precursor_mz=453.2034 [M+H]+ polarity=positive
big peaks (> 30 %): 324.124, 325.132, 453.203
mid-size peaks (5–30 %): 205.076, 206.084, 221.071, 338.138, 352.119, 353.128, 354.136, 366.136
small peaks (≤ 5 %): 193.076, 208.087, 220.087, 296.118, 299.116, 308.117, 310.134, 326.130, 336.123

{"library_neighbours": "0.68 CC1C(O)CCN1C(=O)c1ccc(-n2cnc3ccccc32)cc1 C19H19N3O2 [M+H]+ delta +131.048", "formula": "C26H24N6O2", "fragments": "366.136 C22H16N5O+, 354.136 C21H16N5O+, 352.119 C21H14N5O+, 338.138 C21H16N5+, 324.124 C20H14N5+, 221.071 C14H9N2O+, 206.084 C14H10N2+, 205.076 C14H9N2+", "class": "Diazanaphthalenes / Benzodiazines", "smiles": "CC(C)NC(=O)COc1cccc(-c2nc(Nc3ccc4[nH]ncc4c3)c3ccccc3n2)c1", "instrument": "Orbitrap ID-X", "collision_energy": "stepped or merged NCE 20/45/60"}
